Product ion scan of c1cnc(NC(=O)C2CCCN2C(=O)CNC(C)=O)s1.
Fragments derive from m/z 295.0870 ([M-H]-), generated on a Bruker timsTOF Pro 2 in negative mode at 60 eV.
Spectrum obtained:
• (138.0674 100%)
• (99.0025 12%)
• (110.0358 8%)
• (97.9946 7%)
• (162.0675 4%)
